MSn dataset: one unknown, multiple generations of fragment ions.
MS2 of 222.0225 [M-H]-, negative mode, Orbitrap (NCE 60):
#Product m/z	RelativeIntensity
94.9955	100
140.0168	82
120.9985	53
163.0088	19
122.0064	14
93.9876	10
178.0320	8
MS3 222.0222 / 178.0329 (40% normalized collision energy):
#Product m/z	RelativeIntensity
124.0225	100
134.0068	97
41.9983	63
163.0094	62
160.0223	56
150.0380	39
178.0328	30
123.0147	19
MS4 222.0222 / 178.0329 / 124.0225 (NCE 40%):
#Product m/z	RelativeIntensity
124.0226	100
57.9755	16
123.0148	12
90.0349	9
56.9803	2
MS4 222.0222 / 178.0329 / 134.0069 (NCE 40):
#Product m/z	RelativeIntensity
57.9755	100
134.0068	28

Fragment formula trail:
C10H8NO3S-, minus CO2 gives C9H8NOS-, minus C3H2O gives C6H6NS-
C10H8NO3S-, minus CO2 gives C9H8NOS-, minus C2H4O gives C7H4NS-
Formula:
C10H9NO3S
Candidate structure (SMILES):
S1c2ccc(C(=O)O)cc2NC(=O)C1C
